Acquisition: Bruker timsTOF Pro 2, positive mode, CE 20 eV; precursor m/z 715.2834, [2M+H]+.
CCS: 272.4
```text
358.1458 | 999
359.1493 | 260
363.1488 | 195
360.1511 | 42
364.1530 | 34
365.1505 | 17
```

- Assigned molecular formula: C20H20FNO4
